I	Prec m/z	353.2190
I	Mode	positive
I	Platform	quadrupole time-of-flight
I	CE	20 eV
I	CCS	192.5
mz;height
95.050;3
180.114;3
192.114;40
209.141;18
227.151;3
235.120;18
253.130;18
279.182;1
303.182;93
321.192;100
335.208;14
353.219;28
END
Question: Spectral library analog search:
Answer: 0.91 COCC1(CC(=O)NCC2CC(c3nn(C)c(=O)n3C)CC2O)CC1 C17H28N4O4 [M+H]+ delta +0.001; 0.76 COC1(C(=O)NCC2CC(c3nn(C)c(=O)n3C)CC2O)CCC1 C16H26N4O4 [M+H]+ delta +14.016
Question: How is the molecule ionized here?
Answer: [M+H]+
Question: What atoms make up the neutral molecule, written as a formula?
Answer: C17H28N4O4
Question: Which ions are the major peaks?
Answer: 335.208 C17H27N4O3+; 321.192 C16H25N4O3+; 303.182 C16H23N4O2+; 253.130 C11H17N4O3+; 235.120 C11H15N4O2+; 209.141 C10H17N4O+; 192.114 C10H14N3O+
Question: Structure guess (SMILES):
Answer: COC1(CC(=O)NCC2CC(c3nn(C)c(=O)n3C)CC2O)CCC1
